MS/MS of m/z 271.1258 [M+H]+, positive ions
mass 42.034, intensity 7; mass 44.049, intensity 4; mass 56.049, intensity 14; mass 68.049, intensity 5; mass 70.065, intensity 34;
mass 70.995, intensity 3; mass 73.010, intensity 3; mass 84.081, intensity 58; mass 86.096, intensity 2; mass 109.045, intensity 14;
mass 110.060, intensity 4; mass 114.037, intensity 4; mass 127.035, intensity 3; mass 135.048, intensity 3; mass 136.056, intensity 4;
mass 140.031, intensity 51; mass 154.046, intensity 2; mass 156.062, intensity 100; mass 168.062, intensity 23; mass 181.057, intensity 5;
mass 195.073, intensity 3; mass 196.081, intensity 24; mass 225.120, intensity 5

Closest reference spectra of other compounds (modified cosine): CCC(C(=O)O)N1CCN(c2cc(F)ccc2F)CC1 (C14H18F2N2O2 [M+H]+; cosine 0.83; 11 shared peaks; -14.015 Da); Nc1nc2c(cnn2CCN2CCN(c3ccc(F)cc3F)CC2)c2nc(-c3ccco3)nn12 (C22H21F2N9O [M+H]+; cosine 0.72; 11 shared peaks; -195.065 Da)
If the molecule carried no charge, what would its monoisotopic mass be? 270.1180
Which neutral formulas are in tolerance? C14H20FO2P (+0.1 ppm), C6H16F2N8S (-0.5 ppm), C13H16F2N2O2 (+2.0 ppm), C18H19Cl (+3.7 ppm); 11 CHNOPSFCl formulas within 5 ppm
Formula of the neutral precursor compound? C13H16F2N2O2
Major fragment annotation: 196.081 C10H10F2N2+, 168.062 C9H8F2N+, 156.062 C8H8F2N+, 140.031 C7H4F2N+, 109.045 C7H6F+, 84.081 C5H10N+, 70.065 C4H8N+, 56.049 C3H6N+
Which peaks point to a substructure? 109.045 = fluorobenzyl
Can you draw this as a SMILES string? CC(C(=O)O)N1CCN(c2cc(F)ccc2F)CC1
Instrument: Orbitrap ID-X
Which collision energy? NCE 60%
